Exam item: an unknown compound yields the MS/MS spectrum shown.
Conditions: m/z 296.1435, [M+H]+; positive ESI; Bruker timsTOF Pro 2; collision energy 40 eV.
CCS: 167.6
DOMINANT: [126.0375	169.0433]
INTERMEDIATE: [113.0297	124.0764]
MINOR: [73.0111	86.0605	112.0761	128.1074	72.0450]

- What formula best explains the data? C14H21N3O2S
- Please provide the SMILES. Cc1csc(CCNC(=O)N2CCOCC2C2CC2)n1
